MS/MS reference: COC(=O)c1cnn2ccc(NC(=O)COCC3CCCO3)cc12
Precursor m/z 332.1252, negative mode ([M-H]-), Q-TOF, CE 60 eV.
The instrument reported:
104.039 4; 115.030 5; 131.049 100; 157.028 5; 158.036 16; 170.035 3; 171.043 10; 172.051 3; 175.038 6; 190.062 13; 198.030 3; 230.057 9
CCS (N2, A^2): 182.4
